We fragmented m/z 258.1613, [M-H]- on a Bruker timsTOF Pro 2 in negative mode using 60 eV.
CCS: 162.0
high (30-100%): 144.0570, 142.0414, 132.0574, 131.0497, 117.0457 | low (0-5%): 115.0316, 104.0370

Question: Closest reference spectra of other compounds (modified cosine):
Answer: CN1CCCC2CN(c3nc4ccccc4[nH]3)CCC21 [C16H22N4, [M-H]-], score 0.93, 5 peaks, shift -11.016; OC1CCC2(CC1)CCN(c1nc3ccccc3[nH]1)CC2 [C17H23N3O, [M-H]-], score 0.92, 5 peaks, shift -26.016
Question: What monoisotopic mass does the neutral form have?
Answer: 259.1685
Question: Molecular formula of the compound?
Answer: C15H21N3O
Question: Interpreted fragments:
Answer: 144.0570 C8H6N3-, 132.0574 C7H6N3-, 117.0457 C7H5N2-
Question: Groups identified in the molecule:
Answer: alcohol; benzene ring; piperidine; imidazole
Question: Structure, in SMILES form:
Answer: CCC1(CO)CCCN(c2nc3ccccc3[nH]2)C1
